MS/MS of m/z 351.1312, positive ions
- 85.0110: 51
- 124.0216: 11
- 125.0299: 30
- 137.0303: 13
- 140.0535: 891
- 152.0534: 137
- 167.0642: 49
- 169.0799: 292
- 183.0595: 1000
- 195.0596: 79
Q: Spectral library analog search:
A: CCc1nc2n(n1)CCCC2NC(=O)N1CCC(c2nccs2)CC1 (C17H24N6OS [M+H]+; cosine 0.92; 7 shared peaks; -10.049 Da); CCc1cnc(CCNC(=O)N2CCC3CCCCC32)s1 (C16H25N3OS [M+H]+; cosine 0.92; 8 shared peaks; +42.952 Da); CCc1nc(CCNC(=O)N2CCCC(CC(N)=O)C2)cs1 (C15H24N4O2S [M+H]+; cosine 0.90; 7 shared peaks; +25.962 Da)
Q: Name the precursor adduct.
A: [M+H]+
Q: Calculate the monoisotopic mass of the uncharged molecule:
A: 350.1235
Q: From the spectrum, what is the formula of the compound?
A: C16H22N4OS2
Q: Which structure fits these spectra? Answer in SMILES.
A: CCc1nc(CCNC(=O)N2CCC(c3nccs3)CC2)cs1
Q: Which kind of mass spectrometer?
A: Bruker timsTOF Pro 2
Q: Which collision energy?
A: 40 eV
Q: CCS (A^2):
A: 185.5
